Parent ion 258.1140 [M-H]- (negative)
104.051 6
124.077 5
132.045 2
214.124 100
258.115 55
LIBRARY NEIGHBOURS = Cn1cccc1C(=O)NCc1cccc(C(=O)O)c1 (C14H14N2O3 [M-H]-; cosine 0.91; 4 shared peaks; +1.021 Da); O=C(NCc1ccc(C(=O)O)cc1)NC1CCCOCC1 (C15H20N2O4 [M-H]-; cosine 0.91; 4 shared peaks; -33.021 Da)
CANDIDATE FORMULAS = C8H17N7OS (-1.0 ppm), C15H17NO3 (+1.7 ppm), C10H18ClN5O (+5.0 ppm), C10H17F4NO2 (+6.7 ppm); 13 CHNOPSFCl formulas within 10 ppm
FORMULA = C15H17NO3
PRECURSOR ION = C15H16NO3-
SMILES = O=C(O)c1cccc(CNC(=O)C2CC2C2CC2)c1
INSTRUMENT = Bruker timsTOF Pro 2
COLLISION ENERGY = 20 eV
CCS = 173.6
